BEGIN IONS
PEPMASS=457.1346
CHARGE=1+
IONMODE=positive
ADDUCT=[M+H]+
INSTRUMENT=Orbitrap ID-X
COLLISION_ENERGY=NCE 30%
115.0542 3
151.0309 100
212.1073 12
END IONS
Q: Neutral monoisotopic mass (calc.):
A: 456.1274
Q: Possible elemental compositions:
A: C24H25ClN2O3S (-0.3 ppm), C18H26F2O9S (+1.7 ppm), C11H30Cl2N8O3S2 (+3.0 ppm); 165 CHNOPSFCl formulas within 5 ppm
Q: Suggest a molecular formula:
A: C24H25ClN2O3S
Q: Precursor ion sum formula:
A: C24H26ClN2O3S+
Q: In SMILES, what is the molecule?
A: O=S(=O)(Nc1ccccc1CN(C)CC=Cc1ccc(Cl)cc1)c1ccc(OC)cc1
Q: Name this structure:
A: kn-92
